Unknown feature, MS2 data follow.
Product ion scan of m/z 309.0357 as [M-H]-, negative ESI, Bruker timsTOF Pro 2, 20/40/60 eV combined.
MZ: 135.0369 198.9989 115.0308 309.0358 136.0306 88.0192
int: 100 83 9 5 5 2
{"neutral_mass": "310.0424", "precursor_ion": "C13H10FN2O4S-", "fragments": "198.9989 C7H4FN2O2S-", "formula": "C13H11FN2O4S", "rdbe": "9", "groups": "carboxylic acid, nitrile, sulfonamide, benzene ring, aryl fluoride", "smiles": "N#Cc1ccc(S(=O)(=O)NC2C=CC(C(=O)O)C2)cc1F"}
